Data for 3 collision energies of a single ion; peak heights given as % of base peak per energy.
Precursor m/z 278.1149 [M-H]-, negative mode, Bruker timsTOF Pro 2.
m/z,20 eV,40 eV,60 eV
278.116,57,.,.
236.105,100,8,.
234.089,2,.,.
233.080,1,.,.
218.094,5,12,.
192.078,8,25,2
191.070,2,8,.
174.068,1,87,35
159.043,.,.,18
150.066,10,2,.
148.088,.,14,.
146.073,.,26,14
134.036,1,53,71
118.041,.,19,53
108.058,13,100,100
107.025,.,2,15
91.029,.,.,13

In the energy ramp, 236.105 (C11H14N3O3-) starts as the base peak and 108.058 (C5H6N3-) ends as it.
Write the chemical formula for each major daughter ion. 236.105 C11H14N3O3-; 218.094 C11H12N3O2-; 192.078 C9H10N3O2-; 174.068 C9H8N3O-; 148.088 C8H10N3-; 146.073 C8H8N3-; 134.036 C6H4N3O-; 118.041 C6H4N3-. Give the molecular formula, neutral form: C13H17N3O4. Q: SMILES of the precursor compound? CC(=O)Nc1ncccc1NC(=O)C1OCCOC1C. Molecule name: rac-(2R,3R)-N-(2-acetamidopyridin-3-yl)-3-methyl-1,4-dioxane-2-carboxamide.
